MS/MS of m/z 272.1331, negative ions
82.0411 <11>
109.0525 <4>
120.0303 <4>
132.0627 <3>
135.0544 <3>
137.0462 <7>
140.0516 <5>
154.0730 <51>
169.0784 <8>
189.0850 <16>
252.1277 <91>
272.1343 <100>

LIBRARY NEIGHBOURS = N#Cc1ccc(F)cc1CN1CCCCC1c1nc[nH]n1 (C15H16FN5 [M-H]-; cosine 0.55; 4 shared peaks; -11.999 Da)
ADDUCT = [M-H]-
FORMULA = C11H17F2N5O
NEUTRAL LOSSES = FH (hydrogen fluoride) to 252.1277
SMILES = Cn1nncc1CNC(=O)NC1CCC(F)(F)CC1
NAME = 1-(4,4-difluorocyclohexyl)-3-[(1-methyl-1H-1,2,3-triazol-5-yl)methyl]urea
INSTRUMENT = Bruker timsTOF Pro 2
COLLISION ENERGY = 20/40/60 eV combined
CCS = 163.1
